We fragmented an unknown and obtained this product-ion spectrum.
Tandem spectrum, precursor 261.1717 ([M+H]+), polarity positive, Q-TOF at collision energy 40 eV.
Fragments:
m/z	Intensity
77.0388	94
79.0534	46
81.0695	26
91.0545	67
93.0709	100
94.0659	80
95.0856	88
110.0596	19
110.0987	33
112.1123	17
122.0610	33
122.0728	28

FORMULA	C14H20N4O
GROUPS	amide
SMILES	O=C(C1CCc2[nH]nnc2C1)N1CC(C2CCC2)C1
